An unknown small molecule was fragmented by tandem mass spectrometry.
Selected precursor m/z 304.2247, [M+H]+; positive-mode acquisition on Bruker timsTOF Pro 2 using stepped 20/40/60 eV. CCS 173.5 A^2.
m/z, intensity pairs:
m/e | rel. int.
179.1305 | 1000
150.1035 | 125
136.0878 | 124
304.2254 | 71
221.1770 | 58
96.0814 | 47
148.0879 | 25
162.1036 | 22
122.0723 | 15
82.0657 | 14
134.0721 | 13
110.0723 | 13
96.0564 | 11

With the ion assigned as [M+H]+, the free molecule has mass 304.2247 - 1.0073 = 303.2174.
Only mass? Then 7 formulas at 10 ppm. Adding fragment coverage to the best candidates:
C15H25N7 +0.9 ppm, 100%
C12H26FN7O -2.8 ppm, 6%
C15H30FN3S +9.8 ppm, 6%
Going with C15H25N7 here - most fragments fit it, +0.9 ppm off, RDBE 7.
Explaining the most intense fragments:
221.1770 C12H21N4+, loss of C3H5N3
179.1305 C9H15N4+, loss of C6H11N3
150.1035 C8H12N3+, loss of C7H14N4
136.0878 C7H10N3+, loss of C8H16N4
96.0814 C6H10N+, loss of C9H16N6
Which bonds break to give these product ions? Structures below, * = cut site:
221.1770 *C1CCCCN1Cc1ncnn1CC(C)C
179.1305 *CN1CCCCC1c1n[nH]c(C)n1
150.1035 *CCCCC(*)c1n[nH]c(C)n1
136.0878 *Cc1ncnn1CC(C)C
Output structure Cc1nc(C2CCCCN2Cc2ncnn2CC(C)C)n[nH]1, formula C15H25N7.
